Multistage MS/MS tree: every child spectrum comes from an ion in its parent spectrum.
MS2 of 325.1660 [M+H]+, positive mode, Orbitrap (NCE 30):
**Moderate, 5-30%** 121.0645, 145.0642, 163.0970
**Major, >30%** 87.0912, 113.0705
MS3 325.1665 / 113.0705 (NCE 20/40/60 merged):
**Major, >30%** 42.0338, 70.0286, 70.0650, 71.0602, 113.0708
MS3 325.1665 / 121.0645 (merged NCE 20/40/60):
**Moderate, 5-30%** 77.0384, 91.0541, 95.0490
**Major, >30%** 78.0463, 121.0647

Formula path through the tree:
C18H21N4O2+, minus C13H12N2O gives C5H9N2O+
Formula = C18H20N4O2
Name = 1,4-Piperazinedicarboxanilide
Smiles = O=C(Nc1ccccc1)N1CCN(C(=O)Nc2ccccc2)CC1
